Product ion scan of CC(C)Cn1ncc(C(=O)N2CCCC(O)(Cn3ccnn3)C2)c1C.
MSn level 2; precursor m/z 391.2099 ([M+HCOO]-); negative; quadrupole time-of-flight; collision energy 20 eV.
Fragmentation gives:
INTENSE (>30%)	391.211
MODERATE (5-30%)	345.164 262.154 345.205 [C17H25N6O2-] 344.159 68.024 [C2H2N3-]
CCS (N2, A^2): 191.1
